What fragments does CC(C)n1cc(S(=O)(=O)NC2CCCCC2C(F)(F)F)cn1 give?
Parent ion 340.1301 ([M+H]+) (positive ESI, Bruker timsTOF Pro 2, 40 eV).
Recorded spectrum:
[
69.045	28
81.070	3
91.055	4
108.081	11
109.045	3
111.061	11
128.087	20
130.992	88
131.067	20
132.987	4
148.018	51
148.094	4
166.084	14
168.101	4
298.084	100
300.081	8
]
